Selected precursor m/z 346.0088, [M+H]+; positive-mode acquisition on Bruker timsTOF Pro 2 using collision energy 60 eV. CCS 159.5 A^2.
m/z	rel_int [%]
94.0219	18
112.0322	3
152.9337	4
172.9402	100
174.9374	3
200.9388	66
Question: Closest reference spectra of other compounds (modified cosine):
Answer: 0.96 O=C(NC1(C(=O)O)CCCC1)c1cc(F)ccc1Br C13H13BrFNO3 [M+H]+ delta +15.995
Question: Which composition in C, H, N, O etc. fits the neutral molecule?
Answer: C13H13BrFNO4
Question: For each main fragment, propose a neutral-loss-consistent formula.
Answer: 172.9402 C6H3BrF+; 152.9337 C6H2Br+; 94.0219 C6H3F+
Question: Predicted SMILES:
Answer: O=C(O)CC1CN(C(=O)c2cc(F)ccc2Br)CCO1
